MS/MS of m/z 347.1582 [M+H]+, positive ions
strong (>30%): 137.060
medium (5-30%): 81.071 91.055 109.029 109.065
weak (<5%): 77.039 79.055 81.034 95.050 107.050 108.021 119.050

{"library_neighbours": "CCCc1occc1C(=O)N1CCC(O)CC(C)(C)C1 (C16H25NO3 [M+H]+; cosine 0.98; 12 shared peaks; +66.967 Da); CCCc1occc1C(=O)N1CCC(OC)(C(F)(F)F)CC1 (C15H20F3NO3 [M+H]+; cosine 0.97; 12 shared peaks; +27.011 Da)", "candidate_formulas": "C16H21F3N2O3 (+1.4 ppm), C9H24FN6O5P (-5.9 ppm), C14H20F6N2O (+8.5 ppm); 66 CHNOPSFCl formulas within 10 ppm", "formula": "C16H21F3N2O3", "rdbe": "6", "name": "N-[1-(2-propylfuran-3-carbonyl)-6-(trifluoromethyl)piperidin-3-yl]acetamide", "smiles": "c1(CCC)occc1C(=O)N1CC(NC(C)=O)CCC1C(F)(F)F", "instrument": "Bruker timsTOF Pro 2", "collision_energy": "40 eV", "ccs": "171.0"}
